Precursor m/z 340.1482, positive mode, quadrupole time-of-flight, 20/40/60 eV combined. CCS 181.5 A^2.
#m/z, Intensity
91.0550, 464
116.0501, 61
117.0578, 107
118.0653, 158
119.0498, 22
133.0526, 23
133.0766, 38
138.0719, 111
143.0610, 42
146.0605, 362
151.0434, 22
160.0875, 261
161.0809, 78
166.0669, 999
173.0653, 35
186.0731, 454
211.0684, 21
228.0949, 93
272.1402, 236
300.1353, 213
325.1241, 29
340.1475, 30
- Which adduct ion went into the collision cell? [M+H]+
- Which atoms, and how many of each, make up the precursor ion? C16H20F2N3O3+
- So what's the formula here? C16H19F2N3O3
- Structure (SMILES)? Cc1cccc(OC(F)F)c1NCc1noc(C2CCOCC2)n1
